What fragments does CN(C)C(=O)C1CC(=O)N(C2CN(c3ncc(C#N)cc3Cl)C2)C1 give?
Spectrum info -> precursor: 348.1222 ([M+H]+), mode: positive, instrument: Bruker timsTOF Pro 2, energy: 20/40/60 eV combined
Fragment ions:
ABUNDANT [> 30 %]: 192.0329 [C9H7ClN3+]; 348.1231 [C16H19ClN5O2+]
LESS ABUNDANT [5–30 %]: 136.9908 [C6H2ClN2+]; 140.0711 [C7H10NO2+]; 156.0559 [C9H6N3+]; 166.0169 [C7H5ClN3+]; 204.0326 [C10H7ClN3+]
CCS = 174.6
